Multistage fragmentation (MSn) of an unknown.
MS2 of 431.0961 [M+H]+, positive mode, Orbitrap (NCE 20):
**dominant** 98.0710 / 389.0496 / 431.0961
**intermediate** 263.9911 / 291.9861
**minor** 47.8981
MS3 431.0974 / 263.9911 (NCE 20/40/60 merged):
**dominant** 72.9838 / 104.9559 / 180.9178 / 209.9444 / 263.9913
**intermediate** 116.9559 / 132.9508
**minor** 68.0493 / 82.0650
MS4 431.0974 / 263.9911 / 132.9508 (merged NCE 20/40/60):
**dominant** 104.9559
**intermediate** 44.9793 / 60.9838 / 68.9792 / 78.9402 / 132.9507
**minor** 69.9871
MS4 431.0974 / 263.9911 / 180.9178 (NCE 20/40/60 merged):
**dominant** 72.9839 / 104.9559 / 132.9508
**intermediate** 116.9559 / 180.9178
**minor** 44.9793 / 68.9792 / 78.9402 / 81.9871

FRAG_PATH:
C17H24ClN4O3S2+, minus C8H13N3O gives C9H11ClNO2S2+, minus C5H9N gives C4H2ClO2S2+
{"formula": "C17H23ClN4O3S2", "smiles": "Cc1cc(NC(=O)C2CCN(S(=O)(=O)c3ccc(Cl)s3)CC2)n(C(C)C)n1"}
